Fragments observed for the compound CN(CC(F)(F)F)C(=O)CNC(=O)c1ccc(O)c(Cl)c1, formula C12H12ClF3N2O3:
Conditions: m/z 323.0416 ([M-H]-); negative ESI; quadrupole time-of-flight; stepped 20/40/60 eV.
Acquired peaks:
323.0421 → 1000; 182.0017 → 390; 209.9967 → 237; 126.9957 → 223; 125.9880 → 202; 153.9830 → 59; 146.0249 → 54; 151.9911 → 32; 303.0371 → 28; 166.0065 → 23; 206.9971 → 20
CCS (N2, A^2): 171.3
